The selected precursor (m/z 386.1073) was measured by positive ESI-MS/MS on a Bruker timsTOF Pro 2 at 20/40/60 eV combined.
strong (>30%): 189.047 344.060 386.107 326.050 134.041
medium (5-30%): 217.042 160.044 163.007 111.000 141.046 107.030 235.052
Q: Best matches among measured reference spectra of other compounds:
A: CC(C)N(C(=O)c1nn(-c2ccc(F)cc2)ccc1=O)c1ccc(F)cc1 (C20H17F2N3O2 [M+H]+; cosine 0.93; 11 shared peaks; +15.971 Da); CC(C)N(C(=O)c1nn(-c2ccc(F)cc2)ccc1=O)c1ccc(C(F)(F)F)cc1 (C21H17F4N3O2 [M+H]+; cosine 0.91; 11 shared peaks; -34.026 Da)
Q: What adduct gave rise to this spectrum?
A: [M+H]+
Q: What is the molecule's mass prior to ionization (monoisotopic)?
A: 385.0993
Q: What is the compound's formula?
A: C20H17ClFN3O2
Q: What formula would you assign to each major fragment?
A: 344.060 C17H12ClFN3O2+, 326.050 C17H10ClFN3O+
Q: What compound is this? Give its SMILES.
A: CC(C)N(C(=O)c1nn(-c2cccc(F)c2)ccc1=O)c1ccc(Cl)cc1
Q: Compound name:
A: N-(4-chlorophenyl)-1-(3-fluorophenyl)-4-oxo-N-(propan-2-yl)-1,4-dihydropyridazine-3-carboxamide
